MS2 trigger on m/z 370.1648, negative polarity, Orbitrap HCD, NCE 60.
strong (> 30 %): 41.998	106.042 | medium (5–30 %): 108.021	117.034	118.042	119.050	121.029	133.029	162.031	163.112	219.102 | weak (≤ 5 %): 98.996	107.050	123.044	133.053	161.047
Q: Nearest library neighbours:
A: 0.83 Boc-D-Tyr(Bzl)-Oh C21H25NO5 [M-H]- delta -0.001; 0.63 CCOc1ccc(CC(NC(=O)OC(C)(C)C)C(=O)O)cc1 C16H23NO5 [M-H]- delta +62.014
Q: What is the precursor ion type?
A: [M-H]-
Q: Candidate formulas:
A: C19H27F2NO2S (-2.6 ppm), C21H25NO5 (-3.2 ppm), C16H29Cl2F2N3 (+3.8 ppm), C9H22F5N7O3 (+4.4 ppm), C15H23F2N7S (+4.6 ppm); 30 CHNOPSFCl formulas within 5 ppm
Q: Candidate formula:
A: C21H25NO5
Q: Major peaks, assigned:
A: 163.112 C11H15O-; 119.050 C8H7O-; 118.042 C8H6O-; 106.042 C7H6O-; 41.998 CNO-
Q: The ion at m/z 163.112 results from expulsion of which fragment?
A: C10H9NO4
Q: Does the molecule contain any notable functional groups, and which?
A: carboxylic acid; carbamate; benzene ring
Q: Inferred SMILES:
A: CC(C)(C)Oc1ccc(CC(NC(=O)OCc2ccccc2)C(=O)O)cc1
Q: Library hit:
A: Z-TYR(TBU)-OH
